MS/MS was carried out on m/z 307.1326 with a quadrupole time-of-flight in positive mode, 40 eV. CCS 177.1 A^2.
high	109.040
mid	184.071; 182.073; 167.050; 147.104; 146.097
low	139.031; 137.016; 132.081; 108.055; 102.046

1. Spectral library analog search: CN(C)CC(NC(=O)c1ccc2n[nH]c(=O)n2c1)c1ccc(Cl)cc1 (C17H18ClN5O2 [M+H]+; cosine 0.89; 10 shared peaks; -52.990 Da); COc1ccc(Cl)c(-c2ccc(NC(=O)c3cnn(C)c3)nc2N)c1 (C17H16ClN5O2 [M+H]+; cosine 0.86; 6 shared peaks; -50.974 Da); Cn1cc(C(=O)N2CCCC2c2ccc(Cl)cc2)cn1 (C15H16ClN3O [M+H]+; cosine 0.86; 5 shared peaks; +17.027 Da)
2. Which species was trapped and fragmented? [M+H]+
3. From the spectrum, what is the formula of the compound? C15H19ClN4O
4. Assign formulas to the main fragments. 182.073 C10H13ClN+; 147.104 C10H13N+; 146.097 C10H12N+; 137.016 C8H6Cl+; 109.040 C5H5N2O+
5. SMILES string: CN(C)CC(NC(=O)c1cnn(C)c1)c1ccc(Cl)cc1
